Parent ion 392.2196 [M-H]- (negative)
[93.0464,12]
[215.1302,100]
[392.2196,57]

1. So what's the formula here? C21H27N7O
2. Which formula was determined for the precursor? C21H26N7O-
3. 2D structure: c1c2c(nn1C)CCCC2NC(=O)Nc1cc(C(C)(C)C)nn1-c1ccccn1
4. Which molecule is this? 1-[3-tert-butyl-1-(pyridin-2-yl)-1H-pyrazol-5-yl]-3-(2-methyl-4,5,6,7-tetrahydro-2H-indazol-4-yl)urea
5. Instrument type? Bruker timsTOF Pro 2
6. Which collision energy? stepped 20/40/60 eV
7. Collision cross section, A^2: 219.8
